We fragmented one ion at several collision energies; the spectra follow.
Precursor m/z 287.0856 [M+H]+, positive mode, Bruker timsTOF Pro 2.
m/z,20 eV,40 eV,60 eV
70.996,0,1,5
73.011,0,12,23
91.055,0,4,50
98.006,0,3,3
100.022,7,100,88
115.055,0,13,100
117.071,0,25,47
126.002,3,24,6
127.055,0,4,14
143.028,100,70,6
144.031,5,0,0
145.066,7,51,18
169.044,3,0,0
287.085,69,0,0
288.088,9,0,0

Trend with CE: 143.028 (C5H7N2OS+) dominant early, 115.055 (C9H7+) dominant late.
Deduce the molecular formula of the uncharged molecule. C15H14N2O2S
2D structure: Cc1ncsc1C(=O)NC(C)c1cc2ccccc2o1
